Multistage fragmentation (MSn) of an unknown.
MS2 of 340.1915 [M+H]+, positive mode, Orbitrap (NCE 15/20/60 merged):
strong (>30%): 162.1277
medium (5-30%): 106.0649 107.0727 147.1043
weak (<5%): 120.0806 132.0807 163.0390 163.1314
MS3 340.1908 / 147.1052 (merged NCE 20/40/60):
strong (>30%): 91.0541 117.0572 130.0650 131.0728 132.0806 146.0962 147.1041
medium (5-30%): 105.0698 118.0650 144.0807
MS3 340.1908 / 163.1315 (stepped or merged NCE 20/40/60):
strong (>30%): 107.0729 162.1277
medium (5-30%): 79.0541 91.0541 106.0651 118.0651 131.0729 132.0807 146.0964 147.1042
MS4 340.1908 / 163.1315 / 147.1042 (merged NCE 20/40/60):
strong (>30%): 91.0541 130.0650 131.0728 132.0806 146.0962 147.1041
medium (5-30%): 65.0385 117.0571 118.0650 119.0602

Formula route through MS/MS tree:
C21H26NO3+, minus C11H13O3 gives C10H13N+
1. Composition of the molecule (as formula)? C21H25NO3
2. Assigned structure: COC(=O)c1ccc(C(=O)CC(Nc2ccc(C)cc2)C(C)C)cc1
